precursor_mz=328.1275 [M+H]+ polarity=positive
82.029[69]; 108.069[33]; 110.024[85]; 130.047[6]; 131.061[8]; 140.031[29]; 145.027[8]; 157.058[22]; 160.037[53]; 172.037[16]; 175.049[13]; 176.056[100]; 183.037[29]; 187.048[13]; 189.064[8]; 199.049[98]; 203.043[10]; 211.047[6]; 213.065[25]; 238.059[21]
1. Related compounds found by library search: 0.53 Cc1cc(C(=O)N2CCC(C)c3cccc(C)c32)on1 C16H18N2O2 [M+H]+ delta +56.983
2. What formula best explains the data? C15H16F3N3O2
3. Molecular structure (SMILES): CCCNc1ccc(C(F)(F)F)cc1NC(=O)Cc1ccon1
4. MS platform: Bruker timsTOF Pro 2
5. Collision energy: 60 eV
6. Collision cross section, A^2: 172.6
